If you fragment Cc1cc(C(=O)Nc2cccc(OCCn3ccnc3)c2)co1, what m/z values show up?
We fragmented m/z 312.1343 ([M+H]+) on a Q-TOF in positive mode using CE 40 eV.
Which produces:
[109.0290, 100%][C6H5O2+] [68.0377, 10%][C3H4N2+] [96.0687, 6%][C5H8N2+] [294.1242, 6%][C17H16N3O2+] [81.0342, 4%][C5H5O+] [95.0611, 4%][C5H7N2+] [134.0607, 3%][C8H8NO+]
